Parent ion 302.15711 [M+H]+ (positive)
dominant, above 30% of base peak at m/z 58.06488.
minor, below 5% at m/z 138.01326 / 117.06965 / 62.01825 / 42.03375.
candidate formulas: C18H23NOS (-0.7 ppm), C13H23F4NS (+3.7 ppm), C11H20FN7S (+4.5 ppm); 11 CHNOPSFCl formulas within 5 ppm
formula: C18H23NOS
diagnostic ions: 58.06488 = dimethyliminium
groups: methoxy, tertiary amine, thioether, benzene ring
smiles: COc1ccccc1SC(CCN(C)C)c1ccccc1
instrument: Orbitrap ID-X
collision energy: NCE 60%
